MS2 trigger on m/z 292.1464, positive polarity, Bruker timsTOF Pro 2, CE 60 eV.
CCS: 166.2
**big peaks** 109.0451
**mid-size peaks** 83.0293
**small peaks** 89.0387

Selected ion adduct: [M+H]+
Molecular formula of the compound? C15H18FN3O2
Determine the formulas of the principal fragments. 109.0451 C7H6F+
How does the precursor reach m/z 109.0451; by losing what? C8H13N3O2
Annotated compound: 2-{[(2-fluorophenyl)methyl](methyl)amino}-N-(3-methyl-1,2-oxazol-5-yl)propanamide
Structure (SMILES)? c1ccc(F)c(CN(C)C(C)C(=O)Nc2cc(C)no2)c1
